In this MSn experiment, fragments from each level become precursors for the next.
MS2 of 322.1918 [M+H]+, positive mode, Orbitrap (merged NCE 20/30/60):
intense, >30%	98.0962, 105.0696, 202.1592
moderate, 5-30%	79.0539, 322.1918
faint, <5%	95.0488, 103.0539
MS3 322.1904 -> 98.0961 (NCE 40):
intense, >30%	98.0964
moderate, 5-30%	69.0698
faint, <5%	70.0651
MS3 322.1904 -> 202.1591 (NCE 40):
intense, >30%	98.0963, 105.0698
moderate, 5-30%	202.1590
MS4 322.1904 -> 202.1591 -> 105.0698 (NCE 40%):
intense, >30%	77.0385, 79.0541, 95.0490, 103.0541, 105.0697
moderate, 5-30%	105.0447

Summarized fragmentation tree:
C20H24N3O+ -(C14H12N2O)-> C6H12N+
C20H24N3O+ -(C6H4N2O)-> C14H20N+ -(C6H11N)-> C8H9+
FORMULA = C20H23N3O
SMILES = CC(c1ccccc1)N1CCC(COc2cc(C#N)ccn2)CC1
